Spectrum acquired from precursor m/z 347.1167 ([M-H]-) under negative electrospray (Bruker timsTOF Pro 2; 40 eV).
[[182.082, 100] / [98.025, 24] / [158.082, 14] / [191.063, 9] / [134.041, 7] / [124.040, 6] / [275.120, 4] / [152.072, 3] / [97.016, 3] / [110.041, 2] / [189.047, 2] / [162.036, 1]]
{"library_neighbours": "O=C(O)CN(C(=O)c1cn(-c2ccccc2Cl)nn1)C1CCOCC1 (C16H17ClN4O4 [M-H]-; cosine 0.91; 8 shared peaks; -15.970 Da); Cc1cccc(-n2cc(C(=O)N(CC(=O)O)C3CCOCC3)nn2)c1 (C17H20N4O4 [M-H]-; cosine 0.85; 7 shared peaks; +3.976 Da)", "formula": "C16H17FN4O4", "fragments": "158.082 C7H12NO3-, 152.072 C8H10NO2-, 124.040 C6H6NO2-, 98.025 C4H4NO2-", "groups": "carboxylic acid; amide; benzene ring; aryl fluoride", "smiles": "O1CCC(N(CC(=O)O)C(=O)c2cn(-c3ccc(F)cc3)nn2)CC1"}
